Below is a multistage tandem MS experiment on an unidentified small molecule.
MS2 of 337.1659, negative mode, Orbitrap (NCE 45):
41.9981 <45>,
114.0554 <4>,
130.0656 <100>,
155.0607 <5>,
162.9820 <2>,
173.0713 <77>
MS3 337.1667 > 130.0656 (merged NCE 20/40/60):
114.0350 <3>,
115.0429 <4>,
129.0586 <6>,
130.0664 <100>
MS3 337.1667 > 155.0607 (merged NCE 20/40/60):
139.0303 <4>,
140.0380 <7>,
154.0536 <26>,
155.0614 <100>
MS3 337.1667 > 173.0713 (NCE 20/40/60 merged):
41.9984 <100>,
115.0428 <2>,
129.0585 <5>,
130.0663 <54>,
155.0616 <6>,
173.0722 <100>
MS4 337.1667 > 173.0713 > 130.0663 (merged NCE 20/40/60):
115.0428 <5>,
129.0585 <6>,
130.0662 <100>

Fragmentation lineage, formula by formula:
C19H21N4O2- -(C10H13N3O2)-> C9H8N-
C19H21N4O2- -(C9H14N2O2)-> C10H7N2-
C19H21N4O2- -(C9H12N2O)-> C10H9N2O- -(CHNO)-> C9H8N-
1. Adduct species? [M-H]-
2. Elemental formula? C19H22N4O2
3. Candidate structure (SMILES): Cc1ccc2[nH]c(C(=O)NC3CCCc4c3cnn4CCO)cc2c1
